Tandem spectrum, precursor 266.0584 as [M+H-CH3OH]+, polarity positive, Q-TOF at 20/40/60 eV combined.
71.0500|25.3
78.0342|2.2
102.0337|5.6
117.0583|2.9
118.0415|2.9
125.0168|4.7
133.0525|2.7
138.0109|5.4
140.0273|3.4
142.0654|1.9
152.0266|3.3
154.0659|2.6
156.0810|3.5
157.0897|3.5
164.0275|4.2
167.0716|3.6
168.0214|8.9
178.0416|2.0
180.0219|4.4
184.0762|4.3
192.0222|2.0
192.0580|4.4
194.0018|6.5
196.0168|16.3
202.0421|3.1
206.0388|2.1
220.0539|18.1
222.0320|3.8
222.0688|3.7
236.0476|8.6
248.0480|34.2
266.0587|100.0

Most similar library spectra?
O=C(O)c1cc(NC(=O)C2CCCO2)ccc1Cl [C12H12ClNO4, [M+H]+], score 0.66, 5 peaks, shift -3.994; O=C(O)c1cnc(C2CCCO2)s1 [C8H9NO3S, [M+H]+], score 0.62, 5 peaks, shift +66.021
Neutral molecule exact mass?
297.0768
Formula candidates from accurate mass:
C14H16ClNO4 (+1.9 ppm), C12H15N3O4S (-3.3 ppm), C7H12F5N3O4 (+8.6 ppm); 46 CHNOPSFCl formulas within 10 ppm
Which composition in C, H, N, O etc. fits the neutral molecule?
C14H16ClNO4
Peak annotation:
248.0480 C13H11ClNO2+; 220.0539 C12H11ClNO+; 196.0168 C9H7ClNO2+; 168.0214 C8H7ClNO+; 71.0500 C4H7O+
Neutral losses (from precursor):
H2O (water) to 248.0480; CH2O2 (formic acid (or H2O + CO)) to 220.0539
What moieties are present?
ester; amide; methoxy; benzene ring; aryl chloride
SMILES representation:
COC(=O)c1cc(Cl)cc(C)c1NC(=O)C1CCCO1
What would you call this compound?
methyl 5-chloro-3-methyl-2-(oxolane-2-amido)benzoate
